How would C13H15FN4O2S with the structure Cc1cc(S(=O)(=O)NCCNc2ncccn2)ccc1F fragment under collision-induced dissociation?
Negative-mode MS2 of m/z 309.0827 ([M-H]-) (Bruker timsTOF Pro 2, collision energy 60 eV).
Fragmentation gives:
<5%: 173.009
5-30%: 77.964 / 78.972 / 79.981 / 92.025 / 104.050 / 109.045 / 125.041
>30%: 94.040 / 124.056 / 188.017
